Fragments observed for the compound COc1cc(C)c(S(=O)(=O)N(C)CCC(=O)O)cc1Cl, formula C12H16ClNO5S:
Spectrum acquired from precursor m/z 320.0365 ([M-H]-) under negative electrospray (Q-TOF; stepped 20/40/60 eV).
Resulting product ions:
118.066:5 156.000:5 203.966:12 203.985:4 248.009:16 248.016:100[C9H11ClNO3S-]
